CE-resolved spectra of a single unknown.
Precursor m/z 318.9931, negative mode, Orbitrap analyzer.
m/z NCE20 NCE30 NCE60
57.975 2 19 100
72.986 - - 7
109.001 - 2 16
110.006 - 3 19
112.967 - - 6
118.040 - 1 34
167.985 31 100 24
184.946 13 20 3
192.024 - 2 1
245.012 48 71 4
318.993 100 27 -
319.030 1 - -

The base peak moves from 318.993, C10H6F3N4OS2-, at the lowest energy to 57.975, CNS-, at the highest.
1. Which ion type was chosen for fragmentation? [M-H]-
2. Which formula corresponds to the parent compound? C10H7F3N4OS2
3. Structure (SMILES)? O=C(CSc1ccccn1)Nc1nnc(C(F)(F)F)s1
